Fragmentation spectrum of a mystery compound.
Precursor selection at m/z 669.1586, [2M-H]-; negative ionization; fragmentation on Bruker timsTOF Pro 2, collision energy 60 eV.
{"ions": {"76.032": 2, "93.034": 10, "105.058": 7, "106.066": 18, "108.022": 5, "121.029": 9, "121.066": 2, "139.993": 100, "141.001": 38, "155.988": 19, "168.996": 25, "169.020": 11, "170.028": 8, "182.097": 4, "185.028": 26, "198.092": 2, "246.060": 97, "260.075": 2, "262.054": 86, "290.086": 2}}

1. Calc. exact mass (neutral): 335.0827
2. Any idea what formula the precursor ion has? C32H33N2O10S2-
3. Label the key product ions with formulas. 262.054 C13H12NO3S-, 246.060 C13H12NO2S-, 185.028 C8H9O3S-, 141.001 C6H5O2S-, 139.993 C6H4O2S-
4. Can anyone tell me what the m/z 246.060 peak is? C13H12NO2S-
5. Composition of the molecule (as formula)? C16H17NO5S
6. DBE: 9
7. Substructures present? carboxylic acid; aniline nitrogen; sulfonamide; benzene ring
8. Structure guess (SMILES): CCOc1ccc(S(=O)(=O)Nc2ccc(C)cc2)cc1C(=O)O
